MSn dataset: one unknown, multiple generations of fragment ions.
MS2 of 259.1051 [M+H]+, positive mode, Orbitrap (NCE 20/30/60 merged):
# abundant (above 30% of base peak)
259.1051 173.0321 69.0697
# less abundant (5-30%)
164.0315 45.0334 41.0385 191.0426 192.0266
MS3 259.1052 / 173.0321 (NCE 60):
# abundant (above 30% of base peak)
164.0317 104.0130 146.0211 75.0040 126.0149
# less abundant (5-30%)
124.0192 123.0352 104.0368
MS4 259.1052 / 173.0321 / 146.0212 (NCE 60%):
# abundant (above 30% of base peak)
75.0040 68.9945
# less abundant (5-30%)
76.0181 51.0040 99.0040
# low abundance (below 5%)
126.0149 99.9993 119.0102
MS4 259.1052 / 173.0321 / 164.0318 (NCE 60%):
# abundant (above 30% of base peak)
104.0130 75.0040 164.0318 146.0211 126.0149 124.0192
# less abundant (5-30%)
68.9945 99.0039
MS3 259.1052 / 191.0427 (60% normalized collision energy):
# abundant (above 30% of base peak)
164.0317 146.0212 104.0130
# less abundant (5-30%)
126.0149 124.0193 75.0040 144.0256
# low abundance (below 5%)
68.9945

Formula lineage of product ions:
C12H14F3N2O+, minus C5H10O gives C7H4F3N2+, minus CHN gives C6H3F3N+
C12H14F3N2O+, minus C5H8 gives C7H6F3N2O+
FORMULA: C12H13F3N2O
SMILES: CC(C)C1COC(c2cc(C(F)(F)F)ccn2)=N1
